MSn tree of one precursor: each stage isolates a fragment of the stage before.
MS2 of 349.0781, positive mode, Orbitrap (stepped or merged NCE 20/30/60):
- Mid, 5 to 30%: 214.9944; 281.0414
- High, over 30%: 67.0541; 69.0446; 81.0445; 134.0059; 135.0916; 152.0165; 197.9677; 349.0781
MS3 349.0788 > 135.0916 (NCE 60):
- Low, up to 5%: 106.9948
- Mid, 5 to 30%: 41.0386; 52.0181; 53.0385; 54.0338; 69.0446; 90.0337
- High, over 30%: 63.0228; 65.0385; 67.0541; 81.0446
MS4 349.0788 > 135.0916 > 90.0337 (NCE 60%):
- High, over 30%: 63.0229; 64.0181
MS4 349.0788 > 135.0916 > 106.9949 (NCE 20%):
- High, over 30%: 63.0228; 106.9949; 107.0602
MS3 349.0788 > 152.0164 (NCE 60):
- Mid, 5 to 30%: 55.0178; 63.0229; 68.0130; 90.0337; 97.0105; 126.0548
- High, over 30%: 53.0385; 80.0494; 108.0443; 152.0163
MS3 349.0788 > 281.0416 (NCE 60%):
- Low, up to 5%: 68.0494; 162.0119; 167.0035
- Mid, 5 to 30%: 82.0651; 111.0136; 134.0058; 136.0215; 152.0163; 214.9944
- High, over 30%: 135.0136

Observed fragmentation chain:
C15H17N4O2S2+ -(C7H6N2O2S2)-> C8H11N2+ -(C2H7N)-> C6H4N+
C15H17N4O2S2+ -(C3H4N2)-> C12H13N2O2S2+
Selected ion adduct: [M+H]+. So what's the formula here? C15H16N4O2S2. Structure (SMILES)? O=S(=O)(NC1CC(Cn2cccn2)C1)c1cnc2ccsc2c1.
